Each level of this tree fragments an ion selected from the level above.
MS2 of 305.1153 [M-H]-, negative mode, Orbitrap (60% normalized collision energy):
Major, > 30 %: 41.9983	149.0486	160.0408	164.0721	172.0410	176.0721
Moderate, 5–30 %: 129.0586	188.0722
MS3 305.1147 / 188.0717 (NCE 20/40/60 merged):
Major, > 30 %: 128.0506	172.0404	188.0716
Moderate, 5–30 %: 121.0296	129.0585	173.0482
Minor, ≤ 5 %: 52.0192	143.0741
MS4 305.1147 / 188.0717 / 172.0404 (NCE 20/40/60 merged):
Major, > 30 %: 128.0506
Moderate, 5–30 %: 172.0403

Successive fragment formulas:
C15H17N2O5-, minus C4H7NO3 gives C11H10NO2-, minus CH4 gives C10H6NO2-
Formula	C15H18N2O5
Smiles	COC(=O)c1ccc2c(c1)CCC(NC(=O)C(C)O)C(=O)N2
